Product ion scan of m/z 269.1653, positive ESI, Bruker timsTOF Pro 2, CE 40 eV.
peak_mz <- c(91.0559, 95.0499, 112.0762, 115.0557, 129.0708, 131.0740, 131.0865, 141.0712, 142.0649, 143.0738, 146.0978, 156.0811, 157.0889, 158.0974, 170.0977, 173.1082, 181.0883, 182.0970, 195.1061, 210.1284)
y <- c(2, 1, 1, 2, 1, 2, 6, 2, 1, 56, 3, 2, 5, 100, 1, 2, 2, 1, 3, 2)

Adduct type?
[M+H-CH3OH]+
Q: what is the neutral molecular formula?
C18H24N2O2
What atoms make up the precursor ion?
C17H21N2O+
Deduced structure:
COC1(CC(=O)NCCc2c[nH]c3c(C)cccc23)CCC1
